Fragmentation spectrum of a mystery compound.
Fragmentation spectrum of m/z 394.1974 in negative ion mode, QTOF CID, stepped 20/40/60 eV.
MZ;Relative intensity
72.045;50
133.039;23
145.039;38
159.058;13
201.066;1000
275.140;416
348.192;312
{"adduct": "[M+HCOO]-", "formula": "C18H27N3O4", "smiles": "CNC(=O)CC1(O)CCCN(C(=O)c2cccnc2OCC(C)C)C1"}
